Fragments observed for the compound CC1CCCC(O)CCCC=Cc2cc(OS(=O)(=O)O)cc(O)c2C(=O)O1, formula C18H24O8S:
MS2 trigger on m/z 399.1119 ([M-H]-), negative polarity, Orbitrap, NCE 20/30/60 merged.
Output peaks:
319.1529|100%[C18H23O5-] 96.9597|73%[HO4S-] 399.1096|61%[C18H23O8S-] 275.1638|16%[C17H23O3-] 355.1196|16%[C17H23O6S-] 301.1430|12%[C18H21O4-] 174.0318|10% 148.0525|8%
